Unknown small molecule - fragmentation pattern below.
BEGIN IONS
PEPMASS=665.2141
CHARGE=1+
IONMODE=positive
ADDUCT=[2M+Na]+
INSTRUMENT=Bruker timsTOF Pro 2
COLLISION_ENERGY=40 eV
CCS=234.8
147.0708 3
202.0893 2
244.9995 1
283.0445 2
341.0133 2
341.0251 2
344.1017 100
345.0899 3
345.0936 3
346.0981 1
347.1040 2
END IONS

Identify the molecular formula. C13H18F3N3OS
SMILES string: O=C(NCCc1nc(C(F)(F)F)cs1)N1CCCCCC1
